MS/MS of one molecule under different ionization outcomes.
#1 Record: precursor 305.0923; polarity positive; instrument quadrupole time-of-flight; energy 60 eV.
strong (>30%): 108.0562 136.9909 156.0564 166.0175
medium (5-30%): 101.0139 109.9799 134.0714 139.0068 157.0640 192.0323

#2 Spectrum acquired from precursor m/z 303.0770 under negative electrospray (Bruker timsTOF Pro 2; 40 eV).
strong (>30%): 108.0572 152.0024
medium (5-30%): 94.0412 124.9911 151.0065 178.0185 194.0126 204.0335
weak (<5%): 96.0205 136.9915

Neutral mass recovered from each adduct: 304.0850 from 305.0923 as [M+H]+, 304.0843 from 303.0770 as [M-H]-.
Q: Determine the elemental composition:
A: C13H13ClN6O
Q: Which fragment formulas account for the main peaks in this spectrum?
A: from the [M-H]- precursor, 204.0335 C10H7ClN3-; 194.0126 C8H5ClN3O-; 178.0185 C8H5ClN3-; 152.0024 C6H3ClN3-; 108.0572 C5H6N3-
Q: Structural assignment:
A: N#Cc1nc(NCC2CCC(c3ncn[nH]3)O2)ccc1Cl
